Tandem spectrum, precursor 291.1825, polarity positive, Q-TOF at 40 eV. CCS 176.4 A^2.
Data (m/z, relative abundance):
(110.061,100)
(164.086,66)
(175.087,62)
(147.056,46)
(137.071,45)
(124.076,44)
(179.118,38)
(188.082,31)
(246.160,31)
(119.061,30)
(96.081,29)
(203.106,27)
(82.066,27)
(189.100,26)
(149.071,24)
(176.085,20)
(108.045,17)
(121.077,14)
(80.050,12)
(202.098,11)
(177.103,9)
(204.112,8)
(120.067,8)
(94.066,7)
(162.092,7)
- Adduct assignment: [M+H]+
- What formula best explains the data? C15H22N4O2
- Annotated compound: 2-[(2-cyclopropylpyrimidin-5-yl)formamido]-2-ethyl-3-methylbutanamide
- In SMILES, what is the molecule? CCC(NC(=O)c1cnc(C2CC2)nc1)(C(N)=O)C(C)C
